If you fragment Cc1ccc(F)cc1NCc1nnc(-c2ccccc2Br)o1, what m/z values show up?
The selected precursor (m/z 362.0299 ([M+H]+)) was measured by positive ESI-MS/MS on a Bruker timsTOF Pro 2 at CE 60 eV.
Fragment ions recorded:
Big peaks (30-100%): 138.072	109.045	182.944
Mid-size peaks (5-30%): 154.949	83.029	111.060	136.056	91.054
Small peaks (0-5%): 102.034	224.967	118.065	103.043
